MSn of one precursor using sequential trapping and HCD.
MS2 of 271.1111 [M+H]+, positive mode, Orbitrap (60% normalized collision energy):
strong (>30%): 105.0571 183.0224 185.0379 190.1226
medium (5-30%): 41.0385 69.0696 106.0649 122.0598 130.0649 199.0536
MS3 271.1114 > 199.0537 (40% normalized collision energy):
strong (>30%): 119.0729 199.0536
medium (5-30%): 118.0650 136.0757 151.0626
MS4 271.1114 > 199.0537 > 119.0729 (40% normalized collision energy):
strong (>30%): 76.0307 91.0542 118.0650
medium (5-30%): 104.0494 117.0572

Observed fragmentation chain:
C12H19N2O3S+ -(C4H8O)-> C8H11N2O2S+ -(H2NO2S)-> C8H9N+
{"formula": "C12H18N2O3S", "smiles": "NS(=O)(=O)c1ccc(N2CCC(CO)CC2)cc1", "name": "4-[4-(hydroxymethyl)piperidin-1-yl]benzenesulfonamide"}
